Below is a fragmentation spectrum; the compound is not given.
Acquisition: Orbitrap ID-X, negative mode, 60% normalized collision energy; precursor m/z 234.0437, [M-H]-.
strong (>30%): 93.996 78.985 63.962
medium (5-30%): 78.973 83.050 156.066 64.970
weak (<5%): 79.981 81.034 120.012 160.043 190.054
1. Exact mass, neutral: 235.0514
2. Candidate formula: C8H13NO5S
3. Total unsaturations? 3
4. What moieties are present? carboxylic acid; sulfonamide; pyrrolidine
5. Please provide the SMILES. CS(=O)(=O)N1CC2COCC2(C(=O)O)C1
